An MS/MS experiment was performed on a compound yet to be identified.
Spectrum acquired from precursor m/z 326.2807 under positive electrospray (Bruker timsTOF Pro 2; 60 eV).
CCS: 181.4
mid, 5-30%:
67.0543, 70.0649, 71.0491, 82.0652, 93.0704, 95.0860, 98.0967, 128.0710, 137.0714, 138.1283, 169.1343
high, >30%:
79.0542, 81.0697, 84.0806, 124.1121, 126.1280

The [M+H]+ assignment implies a neutral mass of 326.2807 - 1.0073 = 325.2734 Da.
5 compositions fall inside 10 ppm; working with C18H35N3O2 (+1.5 ppm; RDBE 3).
So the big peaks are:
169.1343 C9H17N2O+, loss of C9H19NO
128.0710 C6H10NO2+, loss of C12H26N2
126.1280 C8H16N+, loss of C10H20N2O2
124.1121 C8H14N+, loss of C10H22N2O2
98.0967 C6H12N+, loss of C12H24N2O2
84.0806 C5H10N+, loss of C13H26N2O2; tetrahydropyridinium (piperidine type)
81.0697 C6H9+, loss of C12H27N3O2
79.0542 C6H7+, loss of C12H29N3O2
67.0543 C5H7+, loss of C13H29N3O2
Here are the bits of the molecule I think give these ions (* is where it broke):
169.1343 *C(=O)NC1CCN(CCC)CC1
128.0710 *C(=O)N1CCCC1(*)CO
126.1280 *C1CCN(CCC)CC1
124.1121 *C1CCN(CCC)CC1
Final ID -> CCCN1CCC(NC(=O)N2CCCC2(CO)CC(C)C)CC1 | C18H35N3O2
